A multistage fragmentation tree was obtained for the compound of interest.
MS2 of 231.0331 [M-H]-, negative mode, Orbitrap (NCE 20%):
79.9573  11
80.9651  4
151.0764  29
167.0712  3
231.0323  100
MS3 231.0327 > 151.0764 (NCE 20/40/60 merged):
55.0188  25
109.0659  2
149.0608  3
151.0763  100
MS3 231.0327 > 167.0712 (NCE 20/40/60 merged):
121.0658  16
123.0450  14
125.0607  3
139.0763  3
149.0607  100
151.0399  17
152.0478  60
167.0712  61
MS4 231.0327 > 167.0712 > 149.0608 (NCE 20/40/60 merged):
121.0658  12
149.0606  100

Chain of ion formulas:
C9H11O5S- -(O3S)-> C9H11O2-
- Formula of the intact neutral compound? C9H12O5S
- What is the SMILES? Cc1cc(OS(=O)(=O)O)c(C)c(O)c1C
